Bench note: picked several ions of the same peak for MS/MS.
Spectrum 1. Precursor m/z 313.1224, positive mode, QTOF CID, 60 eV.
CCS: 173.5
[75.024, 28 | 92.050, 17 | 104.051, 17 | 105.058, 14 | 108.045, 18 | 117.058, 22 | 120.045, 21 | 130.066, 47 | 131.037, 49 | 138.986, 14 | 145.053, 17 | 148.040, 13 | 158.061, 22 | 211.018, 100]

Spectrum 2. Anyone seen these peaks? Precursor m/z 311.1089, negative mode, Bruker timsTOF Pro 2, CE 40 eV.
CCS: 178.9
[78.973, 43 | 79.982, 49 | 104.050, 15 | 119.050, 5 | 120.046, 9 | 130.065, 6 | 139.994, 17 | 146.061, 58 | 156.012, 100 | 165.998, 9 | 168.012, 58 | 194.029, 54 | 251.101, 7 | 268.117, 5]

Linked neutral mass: 312.1151 from 313.1224 as [M+H]+; 312.1162 from 311.1089 as [M-H]-
1. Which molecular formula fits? C14H20N2O4S
2. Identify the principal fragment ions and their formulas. from the [M-H]- precursor, 194.029 C9H8NO2S-; 168.012 C7H6NO2S-; 156.012 C6H6NO2S-; 146.061 C9H8NO-; 79.982 H2NO2S-
3. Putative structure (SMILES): NS(=O)(=O)c1ccc(N2CCCCCCC2)c(C(=O)O)c1
